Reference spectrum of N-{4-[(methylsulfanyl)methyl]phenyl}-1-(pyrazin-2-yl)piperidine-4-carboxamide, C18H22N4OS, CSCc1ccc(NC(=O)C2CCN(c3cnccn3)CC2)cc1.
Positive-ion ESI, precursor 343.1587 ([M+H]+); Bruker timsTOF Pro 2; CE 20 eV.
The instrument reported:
    343.1597  15.8
    295.1562  26.3
    190.0981  100.0
    162.1035  7.1
    106.0657  3.8
CCS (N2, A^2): 172.2
